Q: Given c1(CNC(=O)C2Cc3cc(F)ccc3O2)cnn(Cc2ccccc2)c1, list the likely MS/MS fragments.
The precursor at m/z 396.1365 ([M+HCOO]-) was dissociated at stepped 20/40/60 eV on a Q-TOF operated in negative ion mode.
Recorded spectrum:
# high [>30%]
137.040 [C8H6FO-],350.131 [C20H17FN3O2-]
# mid [5-30%]
135.025 [C8H4FO-],180.047 [C9H7FNO2-]
# low [<5%]
162.036 [C9H5FNO-],165.034
CCS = 197.2
